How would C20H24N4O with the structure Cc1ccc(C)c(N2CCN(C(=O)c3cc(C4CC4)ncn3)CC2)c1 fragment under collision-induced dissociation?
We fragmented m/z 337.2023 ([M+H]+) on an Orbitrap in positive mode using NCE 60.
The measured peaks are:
masses: [45.0334,65.0384,92.0493,110.0599,119.0602,132.0807,133.0885,137.0709,146.0712,146.0964,148.1120,186.1027,190.0976,216.1136,294.1610]
heights: [9,41,100,41,87,11,50,35,54,9,50,47,59,37,18]
